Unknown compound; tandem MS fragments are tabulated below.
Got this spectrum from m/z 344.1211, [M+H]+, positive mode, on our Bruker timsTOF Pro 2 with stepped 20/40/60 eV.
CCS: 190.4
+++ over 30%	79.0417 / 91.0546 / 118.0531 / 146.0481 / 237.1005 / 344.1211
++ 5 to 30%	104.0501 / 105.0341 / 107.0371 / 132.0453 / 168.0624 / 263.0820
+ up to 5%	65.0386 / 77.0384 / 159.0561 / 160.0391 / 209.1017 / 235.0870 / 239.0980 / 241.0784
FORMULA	C18H15F2N3O2
GROUPS	amide; benzene ring; pyridine
SMILES	O=C(c1cc(-c2ccncc2)on1)N(Cc1ccccc1)CC(F)F
